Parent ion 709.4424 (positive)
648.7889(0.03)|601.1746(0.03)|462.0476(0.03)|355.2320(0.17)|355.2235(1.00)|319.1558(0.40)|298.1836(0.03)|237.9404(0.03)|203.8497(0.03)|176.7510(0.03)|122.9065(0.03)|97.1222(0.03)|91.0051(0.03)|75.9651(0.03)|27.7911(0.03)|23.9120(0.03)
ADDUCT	[2M+H]+
FORMULA	C19H26N6O
RDBE	10
SMILES	Cn1c(CNC(=O)C2CN(c3ccccn3)CC2C)nnc1C1CCC1
INSTRUMENT	Bruker timsTOF Pro 2
COLLISION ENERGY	20 eV
CCS	248.0
